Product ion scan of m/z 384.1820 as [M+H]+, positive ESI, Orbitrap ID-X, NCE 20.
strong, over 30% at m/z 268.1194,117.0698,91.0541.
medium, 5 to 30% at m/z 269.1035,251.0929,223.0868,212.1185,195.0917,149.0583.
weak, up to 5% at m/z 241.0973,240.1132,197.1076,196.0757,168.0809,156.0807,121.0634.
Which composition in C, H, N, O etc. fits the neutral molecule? C23H21N5O. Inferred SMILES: O=C(NC1CCc2ccccc21)c1nnn(Cc2ccccc2)c1-n1cccc1.
